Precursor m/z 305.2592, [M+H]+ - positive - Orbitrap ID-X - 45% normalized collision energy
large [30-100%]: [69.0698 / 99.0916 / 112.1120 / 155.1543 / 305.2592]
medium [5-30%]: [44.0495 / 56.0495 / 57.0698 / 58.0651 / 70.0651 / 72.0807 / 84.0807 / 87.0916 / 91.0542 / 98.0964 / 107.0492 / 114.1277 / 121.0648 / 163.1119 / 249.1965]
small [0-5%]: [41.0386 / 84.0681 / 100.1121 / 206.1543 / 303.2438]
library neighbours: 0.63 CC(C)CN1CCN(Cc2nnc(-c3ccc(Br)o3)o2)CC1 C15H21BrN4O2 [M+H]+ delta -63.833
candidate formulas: C19H32N2O (+1.5 ppm), C16H33FN2O2 (-2.2 ppm), C17H37O2P (-3.9 ppm), C18H37ClO (-4.5 ppm)
formula: C19H32N2O
precursor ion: C19H33N2O+
smiles: CC(C)(C)c1ccccc1OCCCCCN1CCNCC1
